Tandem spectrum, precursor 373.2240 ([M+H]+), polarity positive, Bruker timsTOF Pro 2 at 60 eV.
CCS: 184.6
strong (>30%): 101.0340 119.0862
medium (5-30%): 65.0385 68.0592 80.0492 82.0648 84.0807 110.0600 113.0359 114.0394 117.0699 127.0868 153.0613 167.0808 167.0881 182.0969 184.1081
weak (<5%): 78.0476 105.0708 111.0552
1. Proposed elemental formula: C20H28N4O3
2. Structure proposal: Cc1cc(C)cc(CC(C)NC(=O)N2CCC(CN3C(=O)CNC3=O)C2)c1
